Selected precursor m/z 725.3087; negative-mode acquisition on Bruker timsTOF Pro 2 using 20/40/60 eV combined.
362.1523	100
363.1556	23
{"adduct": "[2M-H]-", "neutral_mass": "363.1583", "formula": "C21H21N3O3", "precursor_ion": "C42H41N6O6-", "rdbe": "13"}
